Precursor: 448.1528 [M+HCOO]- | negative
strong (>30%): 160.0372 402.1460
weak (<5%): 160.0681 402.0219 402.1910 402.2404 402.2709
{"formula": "C18H24F3N3O2S", "fragments": "402.1460 C18H23F3N3O2S-, 160.0372 C7H5F3N-", "smiles": "O=C(NCC1(N2CCOCC2)CCSCC1)Nc1ccccc1C(F)(F)F", "instrument": "Orbitrap ID-X", "collision_energy": "NCE 20"}
